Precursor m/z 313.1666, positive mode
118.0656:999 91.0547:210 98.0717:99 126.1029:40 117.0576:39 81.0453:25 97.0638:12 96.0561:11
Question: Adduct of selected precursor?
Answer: [M+H]+
Question: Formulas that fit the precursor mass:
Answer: C17H20N4O2 (+2.2 ppm), C13H28O6S (-4.3 ppm), C12H26FN2O4P (-6.7 ppm); 31 CHNOPSFCl formulas within 10 ppm
Question: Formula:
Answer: C17H20N4O2
Question: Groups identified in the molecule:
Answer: amide; benzene ring; pyrazole
Question: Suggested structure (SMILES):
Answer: CCn1ncc(C)c1NC(=O)C1Cc2ccccc2N1C(C)=O
Question: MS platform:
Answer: Bruker timsTOF Pro 2
Question: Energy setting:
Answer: 60 eV
Question: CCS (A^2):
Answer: 175.3
